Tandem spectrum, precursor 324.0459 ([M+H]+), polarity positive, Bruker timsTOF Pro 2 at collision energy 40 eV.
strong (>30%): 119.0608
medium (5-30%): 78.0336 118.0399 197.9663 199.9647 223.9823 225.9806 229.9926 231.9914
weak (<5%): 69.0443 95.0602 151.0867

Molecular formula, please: C12H14BrN5O. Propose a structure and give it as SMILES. COC1CC(c2ncc[nH]2)N(c2ncncc2Br)C1.
